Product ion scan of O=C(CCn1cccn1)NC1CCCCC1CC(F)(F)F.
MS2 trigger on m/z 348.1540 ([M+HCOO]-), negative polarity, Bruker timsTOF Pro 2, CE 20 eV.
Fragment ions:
# ++ [5 to 30%]
67.0310
# +++ [over 30%]
282.1423,302.1484
CCS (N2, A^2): 176.3
